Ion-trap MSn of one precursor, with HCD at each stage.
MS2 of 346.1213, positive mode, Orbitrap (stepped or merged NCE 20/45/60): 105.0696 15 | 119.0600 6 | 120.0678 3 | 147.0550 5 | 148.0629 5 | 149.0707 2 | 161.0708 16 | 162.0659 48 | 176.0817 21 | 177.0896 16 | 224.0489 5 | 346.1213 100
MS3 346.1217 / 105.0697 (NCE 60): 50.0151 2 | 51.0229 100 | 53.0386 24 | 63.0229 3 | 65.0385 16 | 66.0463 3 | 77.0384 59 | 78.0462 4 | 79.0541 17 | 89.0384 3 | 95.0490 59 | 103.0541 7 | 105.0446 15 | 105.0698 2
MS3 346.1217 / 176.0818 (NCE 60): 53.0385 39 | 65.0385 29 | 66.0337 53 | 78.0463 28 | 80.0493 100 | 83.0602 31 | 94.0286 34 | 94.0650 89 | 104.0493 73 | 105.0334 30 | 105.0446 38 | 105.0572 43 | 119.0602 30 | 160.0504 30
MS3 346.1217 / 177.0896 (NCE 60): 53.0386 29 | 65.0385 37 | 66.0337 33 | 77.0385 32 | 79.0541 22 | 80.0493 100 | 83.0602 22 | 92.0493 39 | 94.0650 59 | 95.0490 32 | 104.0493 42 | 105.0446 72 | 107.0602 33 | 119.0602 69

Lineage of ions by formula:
C17H20N3O3S+, minus C9H11N3O3S gives C8H9+
C17H20N3O3S+, minus C8H10O2S gives C9H10N3O+
C17H20N3O3S+, minus C8H9O2S gives C9H11N3O+
Q: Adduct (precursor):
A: [M+H]+
Q: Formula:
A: C17H19N3O3S
Q: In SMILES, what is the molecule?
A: Cc1cccc(CS(=O)(=O)NCc2ccc(-c3ccnn3C)o2)c1
